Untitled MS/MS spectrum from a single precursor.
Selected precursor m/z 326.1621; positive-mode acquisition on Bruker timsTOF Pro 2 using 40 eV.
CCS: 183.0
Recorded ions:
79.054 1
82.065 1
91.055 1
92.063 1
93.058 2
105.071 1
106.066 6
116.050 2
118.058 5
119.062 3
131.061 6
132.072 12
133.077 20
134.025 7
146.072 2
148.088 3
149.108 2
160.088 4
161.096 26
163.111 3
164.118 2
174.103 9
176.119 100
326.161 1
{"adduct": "[M+H]+", "neutral_mass": "325.1539", "precursor_ion": "C17H20N5O2+", "fragments": "176.119 C10H14N3+, 174.103 C10H12N3+, 160.088 C9H10N3+, 134.025 C7H4NO2+, 133.077 C8H9N2+, 131.061 C8H7N2+, 106.066 C7H8N+", "formula": "C17H19N5O2", "rdbe": "11", "groups": "amide, aniline nitrogen, nitrile, pyrrolidine, furan", "smiles": "Cc1oc(C#N)cc1C(=O)N1CCCC1c1ccc(N(C)C)nn1"}
